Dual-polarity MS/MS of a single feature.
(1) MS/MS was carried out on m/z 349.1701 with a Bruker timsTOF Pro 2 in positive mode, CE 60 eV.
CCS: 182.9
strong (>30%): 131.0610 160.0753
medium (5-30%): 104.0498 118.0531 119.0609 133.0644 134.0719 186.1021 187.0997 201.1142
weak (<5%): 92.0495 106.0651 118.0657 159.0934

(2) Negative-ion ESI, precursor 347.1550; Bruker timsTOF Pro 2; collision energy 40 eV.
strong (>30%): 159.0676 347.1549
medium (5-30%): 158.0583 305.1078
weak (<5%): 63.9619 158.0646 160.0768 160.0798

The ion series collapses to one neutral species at 348.1628 from 349.1701 as [M+H]+, 348.1623 from 347.1550 as [M-H]-.
FORMULA	C17H24N4O2S
FRAGMENTS	from the [M+H]+ precursor, 201.1142 C11H13N4+, 186.1021 C11H12N3+, 92.0495 C6H6N+
SMILES	CC(C)n1cnnc1-c1ccccc1NS(=O)(=O)CC1CCCC1
